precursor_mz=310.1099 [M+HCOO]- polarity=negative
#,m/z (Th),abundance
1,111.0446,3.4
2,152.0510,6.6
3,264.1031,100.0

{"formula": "C14H16FNO3", "precursor_ion": "C15H17FNO5-", "smiles": "Cc1ccc(F)cc1C(=O)NC1CCC(C(=O)O)C1", "instrument": "Orbitrap ID-X", "collision_energy": "20% (normalized)"}
